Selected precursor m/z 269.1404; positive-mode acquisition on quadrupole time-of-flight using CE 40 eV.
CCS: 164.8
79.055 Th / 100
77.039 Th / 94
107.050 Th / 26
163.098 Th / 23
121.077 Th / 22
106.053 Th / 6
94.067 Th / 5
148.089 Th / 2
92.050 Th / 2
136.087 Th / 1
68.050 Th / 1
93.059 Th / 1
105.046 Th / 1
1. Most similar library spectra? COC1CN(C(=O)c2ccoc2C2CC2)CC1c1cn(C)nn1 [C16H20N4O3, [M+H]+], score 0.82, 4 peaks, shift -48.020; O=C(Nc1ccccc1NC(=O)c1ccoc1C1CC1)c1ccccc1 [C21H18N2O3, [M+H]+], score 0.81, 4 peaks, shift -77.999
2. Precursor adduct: [M+H-NH3]+
3. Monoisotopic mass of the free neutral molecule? 285.1590
4. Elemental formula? C15H19N5O
5. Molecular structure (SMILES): CN(C)c1ccc(-c2noc(C3CC(N)C4CC34)n2)nc1
